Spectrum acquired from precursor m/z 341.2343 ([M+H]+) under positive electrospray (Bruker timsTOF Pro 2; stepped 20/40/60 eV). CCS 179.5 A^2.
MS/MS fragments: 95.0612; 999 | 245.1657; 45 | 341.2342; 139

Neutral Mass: 340.2263
Candidate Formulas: C20H28N4O (+2.1 ppm), C20H36S2 (+3.5 ppm), C14H30F2N4O3 (-4.6 ppm); 20 CHNOPSFCl formulas within 10 ppm
Formula: C20H28N4O
Groups: amide; tertiary amine; benzene ring; pyrazole
Smiles: Cc1ccc(C(C)C(=O)N2CCCN(Cc3cnn(C)c3)CC2)cc1
